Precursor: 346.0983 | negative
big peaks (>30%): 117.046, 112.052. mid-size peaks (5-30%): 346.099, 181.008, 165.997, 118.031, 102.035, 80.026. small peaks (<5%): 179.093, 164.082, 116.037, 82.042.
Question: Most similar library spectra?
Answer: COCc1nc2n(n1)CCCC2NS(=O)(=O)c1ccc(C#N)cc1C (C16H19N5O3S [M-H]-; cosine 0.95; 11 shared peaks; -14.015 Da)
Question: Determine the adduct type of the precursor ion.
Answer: [M-H]-
Question: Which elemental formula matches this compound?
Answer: C15H17N5O3S
Question: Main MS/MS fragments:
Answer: 117.046 C7H5N2-, 112.052 C4H6N3O-, 102.035 C7H4N-
Question: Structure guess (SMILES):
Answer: COCc1nc2n(n1)CCCC2NS(=O)(=O)c1ccc(C#N)cc1
Question: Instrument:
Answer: Bruker timsTOF Pro 2
Question: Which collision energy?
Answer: 40 eV
Question: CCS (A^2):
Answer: 179.0
